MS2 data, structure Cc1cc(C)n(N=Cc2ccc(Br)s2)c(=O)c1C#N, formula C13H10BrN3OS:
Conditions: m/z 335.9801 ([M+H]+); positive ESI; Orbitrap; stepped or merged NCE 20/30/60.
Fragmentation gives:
335.9801; 20
187.9164; 100
160.9053; 4
149.0707; 67
131.0601; 5
116.9331; 15
108.9977; 55
104.0491; 3
99.9973; 3
82.9821; 2
81.9868; 14
80.0491; 3
